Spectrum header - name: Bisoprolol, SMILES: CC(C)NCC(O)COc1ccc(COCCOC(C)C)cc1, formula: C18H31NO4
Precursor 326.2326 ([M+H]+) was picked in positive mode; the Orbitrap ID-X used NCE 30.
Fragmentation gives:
45.0333 3 C2H5O+
56.0492 7 C3H6N+
72.0804 14 C4H10N+
74.0597 34 C3H8NO+
91.0538 2 C7H7+
98.0960 10 C6H12N+
107.0489 2 C7H7O+
116.1066 100 C6H14NO+
133.0644 2 C9H9O+
147.0802 4 C10H11O+
162.0910 3 C10H12NO+
204.1382 3 C13H18NO+
326.2328 9 C18H32NO4+
